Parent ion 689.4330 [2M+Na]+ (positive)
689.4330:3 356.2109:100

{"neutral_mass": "333.2216", "formula": "C19H28FN3O", "precursor_ion": "C38H56F2N6NaO2+", "instrument": "Bruker timsTOF Pro 2", "collision_energy": "20 eV", "ccs": "260.6"}
